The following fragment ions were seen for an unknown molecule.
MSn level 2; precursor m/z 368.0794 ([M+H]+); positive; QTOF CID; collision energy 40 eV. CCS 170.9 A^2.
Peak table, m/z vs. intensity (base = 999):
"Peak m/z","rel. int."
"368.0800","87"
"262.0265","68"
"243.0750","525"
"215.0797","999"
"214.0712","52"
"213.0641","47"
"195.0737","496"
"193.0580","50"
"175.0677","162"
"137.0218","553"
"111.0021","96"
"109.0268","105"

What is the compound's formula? C15H12F3N5OS. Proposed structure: FC(F)(F)C1(c2nc(-c3ccsn3)no2)CCN(c2ccccn2)C1.
